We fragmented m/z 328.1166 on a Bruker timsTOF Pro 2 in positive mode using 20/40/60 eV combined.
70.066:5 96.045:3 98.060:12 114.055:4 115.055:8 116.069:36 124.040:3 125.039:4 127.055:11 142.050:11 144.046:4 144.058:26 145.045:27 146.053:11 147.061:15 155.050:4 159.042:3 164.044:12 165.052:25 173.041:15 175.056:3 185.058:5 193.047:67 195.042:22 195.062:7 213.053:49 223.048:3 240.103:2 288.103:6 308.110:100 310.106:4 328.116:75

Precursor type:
[M+H]+
Possible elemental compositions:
C16H16F3NO3 (+3.3 ppm), C13H21Cl2F2N3 (+3.9 ppm), C11H17ClF3N5O (+6.0 ppm), C13H18ClF4N3 (-9.8 ppm); 52 CHNOPSFCl formulas within 10 ppm
Deduce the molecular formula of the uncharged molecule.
C16H16F3NO3
Key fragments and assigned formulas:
308.110 C16H16F2NO3+, 213.053 C11H8F3O+, 195.042 C11H6F3+, 146.053 C10H7F+, 145.045 C10H6F+, 142.050 C6H8NO3+, 116.069 C5H10NO2+, 98.060 C5H8NO+
Detected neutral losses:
FH (hydrogen fluoride) to 308.110
Key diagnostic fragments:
70.066 = pyrrolinium (proline/pyrrolidine immonium)
Structure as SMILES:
O=C(O)C1CCN(C(=O)C2CC2c2ccccc2C(F)(F)F)C1
